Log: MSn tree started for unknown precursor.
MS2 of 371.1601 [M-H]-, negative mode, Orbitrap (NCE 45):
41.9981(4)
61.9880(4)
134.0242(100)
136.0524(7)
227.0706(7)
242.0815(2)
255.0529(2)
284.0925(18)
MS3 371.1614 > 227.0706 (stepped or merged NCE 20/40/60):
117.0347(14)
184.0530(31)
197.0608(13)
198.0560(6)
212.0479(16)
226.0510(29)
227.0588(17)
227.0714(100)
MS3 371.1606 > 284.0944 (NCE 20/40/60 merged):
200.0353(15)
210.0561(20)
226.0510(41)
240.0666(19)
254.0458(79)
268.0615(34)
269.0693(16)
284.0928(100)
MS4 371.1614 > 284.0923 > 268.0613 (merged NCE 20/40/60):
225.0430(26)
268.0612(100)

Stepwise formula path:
C20H23N2O5- -(C4H9NO)-> C16H14NO4- -(CH4)-> C15H10NO4-
FORMULA: C20H24N2O5
SMILES: COc1cc(C(=O)Nc2cccc(OCC(=O)N(C)C)c2)cc(OC)c1C
